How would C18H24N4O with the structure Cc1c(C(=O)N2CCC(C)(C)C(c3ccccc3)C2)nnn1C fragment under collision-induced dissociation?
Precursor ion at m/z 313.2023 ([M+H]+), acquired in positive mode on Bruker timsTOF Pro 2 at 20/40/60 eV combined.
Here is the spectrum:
91.055 15 C7H7+
98.060 100
117.068 12
132.081 15 C9H10N+
173.120 14 C12H15N+
174.128 28 C12H16N+
188.144 29 C13H18N+
313.203 56 C18H25N4O+
